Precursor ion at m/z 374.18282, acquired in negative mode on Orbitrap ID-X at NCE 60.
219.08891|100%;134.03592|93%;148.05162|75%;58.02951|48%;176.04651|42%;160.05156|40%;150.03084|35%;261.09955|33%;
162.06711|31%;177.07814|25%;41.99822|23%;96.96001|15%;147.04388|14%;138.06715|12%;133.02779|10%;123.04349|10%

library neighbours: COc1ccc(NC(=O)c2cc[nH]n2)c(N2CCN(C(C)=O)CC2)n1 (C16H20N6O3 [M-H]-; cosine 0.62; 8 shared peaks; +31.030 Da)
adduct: [M-H]-
neutral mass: 375.1907
candidate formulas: C18H25N5O4 (-1.5 ppm), C17H28F2N3O2P (+3.7 ppm), C11H22F5N9 (-4.6 ppm); 28 CHNOPSFCl formulas within 5 ppm
formula: C18H25N5O4
diagnostic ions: 41.99822 = cyanate
smiles: COc1ccc(NC(=O)C2CCNC(=O)C2)c(N2CCN(C(C)=O)CC2)n1
